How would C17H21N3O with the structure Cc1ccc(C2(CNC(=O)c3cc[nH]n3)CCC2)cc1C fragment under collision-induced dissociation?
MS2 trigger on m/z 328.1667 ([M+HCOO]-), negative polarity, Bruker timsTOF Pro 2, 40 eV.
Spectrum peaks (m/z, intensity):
Mass	254.1304	282.1621	283.1598
RA	53	100	8
ann	C15H16N3O-	C17H20N3O-	-
CCS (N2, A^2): 182.3
